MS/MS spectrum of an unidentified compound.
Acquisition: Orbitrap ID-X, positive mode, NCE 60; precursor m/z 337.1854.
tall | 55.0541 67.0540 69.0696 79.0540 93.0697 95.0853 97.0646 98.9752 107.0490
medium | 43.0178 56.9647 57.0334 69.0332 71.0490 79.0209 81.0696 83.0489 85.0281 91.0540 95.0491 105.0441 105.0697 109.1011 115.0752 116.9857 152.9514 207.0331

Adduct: [M+H]+
Formula: C15H28O8
Smiles: C=CC(CO)C(CCO)CCOC1OC(CO)C(O)C(O)C1O
